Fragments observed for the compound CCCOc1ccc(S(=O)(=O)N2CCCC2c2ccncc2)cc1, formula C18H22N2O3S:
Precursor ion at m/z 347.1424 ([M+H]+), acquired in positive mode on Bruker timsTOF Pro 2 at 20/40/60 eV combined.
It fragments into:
low (up to 5%): 79.0414, 105.0449, 106.0650, 118.0654, 120.0810
mid (5 to 30%): 80.0494, 93.0573, 119.0606, 120.0681, 132.0686, 145.0766
high (over 30%): 147.0923, 347.1430
CCS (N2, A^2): 190.9
